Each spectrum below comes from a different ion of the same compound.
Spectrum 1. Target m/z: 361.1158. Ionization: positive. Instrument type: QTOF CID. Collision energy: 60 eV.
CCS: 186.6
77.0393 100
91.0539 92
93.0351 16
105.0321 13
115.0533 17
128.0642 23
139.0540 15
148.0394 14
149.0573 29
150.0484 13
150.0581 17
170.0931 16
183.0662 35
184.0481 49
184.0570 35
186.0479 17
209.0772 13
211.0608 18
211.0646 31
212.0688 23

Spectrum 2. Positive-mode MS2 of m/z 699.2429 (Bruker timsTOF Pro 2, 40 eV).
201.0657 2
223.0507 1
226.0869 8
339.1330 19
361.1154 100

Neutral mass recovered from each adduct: 338.1266 from 361.1158 as [M+Na]+; 338.1268 from 699.2429 as [2M+Na]+.
{"formula": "C19H18N2O4", "fragments": "from the [2M+Na]+ precursor, 361.1154 C19H18N2NaO4+, 226.0869 C14H12NO2+", "smiles": "COCc1cc(C(=O)N(C)c2ccccc2Oc2ccccc2)no1"}
